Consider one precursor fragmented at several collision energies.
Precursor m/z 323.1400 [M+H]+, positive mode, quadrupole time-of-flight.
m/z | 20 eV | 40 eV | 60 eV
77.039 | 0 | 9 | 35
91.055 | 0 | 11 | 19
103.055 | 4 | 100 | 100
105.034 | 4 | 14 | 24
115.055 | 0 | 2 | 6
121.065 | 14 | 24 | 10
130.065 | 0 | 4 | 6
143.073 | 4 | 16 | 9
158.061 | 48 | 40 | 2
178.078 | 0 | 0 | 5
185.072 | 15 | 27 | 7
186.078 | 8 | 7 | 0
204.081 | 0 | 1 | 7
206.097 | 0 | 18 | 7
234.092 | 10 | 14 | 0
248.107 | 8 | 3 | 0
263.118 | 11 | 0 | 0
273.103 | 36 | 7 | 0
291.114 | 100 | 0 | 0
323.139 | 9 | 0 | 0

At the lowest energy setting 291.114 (C18H15N2O2+) is the base peak; at the highest, 103.055 (C8H7+) is.
1. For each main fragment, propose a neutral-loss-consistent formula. 291.114 C18H15N2O2+, 273.103 C18H13N2O+, 263.118 C17H15N2O+, 185.072 C11H9N2O+, 158.061 C10H8NO+, 143.073 C10H9N+, 121.065 C8H9O+, 105.034 C7H5O+
2. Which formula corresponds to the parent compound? C19H18N2O3
3. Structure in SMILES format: COC(C(=O)NCc1ncc(-c2ccccc2)o1)c1ccccc1
